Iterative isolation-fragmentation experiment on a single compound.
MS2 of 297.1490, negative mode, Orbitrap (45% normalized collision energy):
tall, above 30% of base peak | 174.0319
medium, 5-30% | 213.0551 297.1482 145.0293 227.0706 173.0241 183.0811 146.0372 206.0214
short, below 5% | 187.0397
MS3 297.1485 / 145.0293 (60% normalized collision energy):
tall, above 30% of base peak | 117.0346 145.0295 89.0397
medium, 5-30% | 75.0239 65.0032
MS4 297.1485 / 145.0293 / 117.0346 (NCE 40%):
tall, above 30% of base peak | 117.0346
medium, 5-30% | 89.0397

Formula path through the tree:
C19H21O3-, minus C10H16O gives C9H5O2-, minus CO gives C8H5O-
Q: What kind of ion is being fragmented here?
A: [M-H]-
Q: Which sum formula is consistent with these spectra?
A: C19H22O3
Q: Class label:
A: Prenol lipids / Terpene lactones
Q: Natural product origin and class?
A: Shikimates and Phenylpropanoids > Coumarins
Q: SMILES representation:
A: CC(C)=CCCC(C)=CCc1c(O)ccc2ccc(=O)oc12
Q: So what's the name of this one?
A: 8-geranylumbelliferone
